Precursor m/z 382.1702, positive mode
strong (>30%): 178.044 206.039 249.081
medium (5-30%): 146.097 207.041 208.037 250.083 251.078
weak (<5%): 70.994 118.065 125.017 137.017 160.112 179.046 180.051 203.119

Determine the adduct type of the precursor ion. [M+H]+. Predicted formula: C20H23N5OS. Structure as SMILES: n1(C)cc(-c2nc(C)c(C(=O)NCCN3c4ccccc4CC3C)s2)cn1. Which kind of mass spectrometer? Bruker timsTOF Pro 2. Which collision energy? 40 eV. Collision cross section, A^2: 198.5.
